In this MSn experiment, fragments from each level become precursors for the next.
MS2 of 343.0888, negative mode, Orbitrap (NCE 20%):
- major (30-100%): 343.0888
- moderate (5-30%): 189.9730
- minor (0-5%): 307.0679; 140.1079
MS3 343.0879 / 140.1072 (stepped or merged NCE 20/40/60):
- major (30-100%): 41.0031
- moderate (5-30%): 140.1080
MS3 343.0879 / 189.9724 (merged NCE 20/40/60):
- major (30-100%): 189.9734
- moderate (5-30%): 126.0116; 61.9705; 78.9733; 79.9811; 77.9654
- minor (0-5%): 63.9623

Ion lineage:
C15H20ClN2O3S-, minus C7H6ClNO2S gives C8H14NO-
C15H20ClN2O3S-, minus C9H15NO gives C6H5ClNO2S-
{"adduct": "[M-H]-", "formula": "C15H21ClN2O3S", "smiles": "CC1CCN(C(=O)CCNS(=O)(=O)c2ccc(Cl)cc2)CC1"}
